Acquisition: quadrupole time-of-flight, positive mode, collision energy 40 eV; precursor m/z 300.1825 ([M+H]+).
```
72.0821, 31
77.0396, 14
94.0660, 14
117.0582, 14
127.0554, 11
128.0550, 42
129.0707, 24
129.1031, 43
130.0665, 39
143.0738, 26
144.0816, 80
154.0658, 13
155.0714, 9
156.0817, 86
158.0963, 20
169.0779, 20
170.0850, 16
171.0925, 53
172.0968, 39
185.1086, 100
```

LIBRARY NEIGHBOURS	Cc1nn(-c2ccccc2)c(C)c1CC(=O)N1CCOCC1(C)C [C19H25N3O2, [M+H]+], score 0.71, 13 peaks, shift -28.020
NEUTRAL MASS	299.1746
FORMULA	C16H21N5O
SMILES	CC(C)NC(=O)CN1CCc2c(nnn2-c2ccccc2)C1
